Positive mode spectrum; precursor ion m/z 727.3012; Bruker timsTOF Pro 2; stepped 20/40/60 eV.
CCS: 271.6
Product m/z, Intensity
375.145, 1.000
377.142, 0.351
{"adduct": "[2M+Na]+", "formula": "C18H25ClN2O3", "precursor_ion": "C36H50Cl2N4NaO6+"}
